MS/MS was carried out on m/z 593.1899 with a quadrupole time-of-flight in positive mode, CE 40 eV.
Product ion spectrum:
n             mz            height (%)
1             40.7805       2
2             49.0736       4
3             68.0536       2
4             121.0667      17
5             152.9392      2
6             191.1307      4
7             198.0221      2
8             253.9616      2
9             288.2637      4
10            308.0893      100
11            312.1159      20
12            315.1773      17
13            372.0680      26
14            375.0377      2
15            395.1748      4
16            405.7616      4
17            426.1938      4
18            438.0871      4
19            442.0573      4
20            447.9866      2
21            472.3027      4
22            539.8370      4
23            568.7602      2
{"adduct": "[2M+Na]+", "neutral_mass": "285.1001", "formula": "C16H15NO4", "precursor_ion": "C32H30N2NaO8+", "rdbe": "10", "smiles": "O=C(O)c1ccc(C(=O)N2CCCC2c2ccco2)cc1"}
